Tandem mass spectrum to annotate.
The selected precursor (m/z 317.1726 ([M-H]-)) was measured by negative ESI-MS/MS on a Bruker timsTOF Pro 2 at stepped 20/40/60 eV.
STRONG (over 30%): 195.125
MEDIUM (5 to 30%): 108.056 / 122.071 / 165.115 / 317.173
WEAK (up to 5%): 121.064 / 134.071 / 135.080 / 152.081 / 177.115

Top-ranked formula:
C15H22N6O2
Compound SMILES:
N(C)(CC1OCCC1c1nc(C)n[nH]1)C(=O)Cn1nccc1C
